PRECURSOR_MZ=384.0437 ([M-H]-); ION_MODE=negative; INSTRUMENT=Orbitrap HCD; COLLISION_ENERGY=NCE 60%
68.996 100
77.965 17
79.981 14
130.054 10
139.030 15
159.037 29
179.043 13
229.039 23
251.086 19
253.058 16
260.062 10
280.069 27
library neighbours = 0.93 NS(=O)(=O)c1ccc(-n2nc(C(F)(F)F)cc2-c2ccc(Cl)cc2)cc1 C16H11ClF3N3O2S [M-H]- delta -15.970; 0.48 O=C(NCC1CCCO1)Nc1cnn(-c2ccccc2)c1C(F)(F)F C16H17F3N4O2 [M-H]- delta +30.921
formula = C16H11F4N3O2S
fragments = 229.039 C10H5F4N2-, 159.037 C9H4FN2-, 139.030 C9H3N2-, 79.981 H2NO2S-, 77.965 NO2S-, 68.996 CF3-
name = Mavacoxib
smiles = NS(=O)(=O)c1ccc(-n2nc(C(F)(F)F)cc2-c2ccc(F)cc2)cc1
